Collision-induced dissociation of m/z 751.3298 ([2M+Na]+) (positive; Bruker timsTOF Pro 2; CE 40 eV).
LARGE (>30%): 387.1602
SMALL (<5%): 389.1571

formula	C21H21FN4O
